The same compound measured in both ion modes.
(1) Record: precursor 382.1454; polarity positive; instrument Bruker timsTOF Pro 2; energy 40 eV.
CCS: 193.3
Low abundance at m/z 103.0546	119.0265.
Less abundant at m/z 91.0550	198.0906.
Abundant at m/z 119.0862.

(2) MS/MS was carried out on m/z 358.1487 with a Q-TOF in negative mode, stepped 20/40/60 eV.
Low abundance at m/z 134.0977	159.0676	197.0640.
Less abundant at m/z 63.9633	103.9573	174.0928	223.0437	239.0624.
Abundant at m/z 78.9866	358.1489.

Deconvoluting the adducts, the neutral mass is 359.1562 from 382.1454 as [M+Na]+, 359.1560 from 358.1487 as [M-H]-.
{"formula": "C20H25NO3S", "fragments": "from the [M+Na]+ precursor, 119.0862 C9H11+; 91.0550 C7H7+", "smiles": "Cc1ccc(C)c(CS(=O)(=O)CC(=O)Nc2cccc(C(C)C)c2)c1"}
